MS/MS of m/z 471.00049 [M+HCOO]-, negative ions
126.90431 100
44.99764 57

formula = C18H16Cl2N2O2S2
smiles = O=S1(=O)CC2N=C(SCc3c(Cl)cccc3Cl)N(c3ccccc3)C2C1
instrument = Orbitrap ID-X
collision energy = 15% (normalized)
